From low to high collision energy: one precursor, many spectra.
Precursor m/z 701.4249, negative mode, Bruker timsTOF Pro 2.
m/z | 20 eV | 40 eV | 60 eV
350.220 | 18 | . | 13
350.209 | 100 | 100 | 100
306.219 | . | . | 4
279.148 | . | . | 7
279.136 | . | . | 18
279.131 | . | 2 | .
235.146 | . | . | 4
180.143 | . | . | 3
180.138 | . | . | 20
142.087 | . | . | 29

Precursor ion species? [2M-H]-
Which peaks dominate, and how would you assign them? 350.209 C18H28N3O4-, 180.138 C11H18NO-, 142.087 C7H12NO2-
Candidate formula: C18H29N3O4
Please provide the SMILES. O=C(NC1(C(=O)O)CCCCC1)C1CCCN(C(=O)N2CCCC2)C1
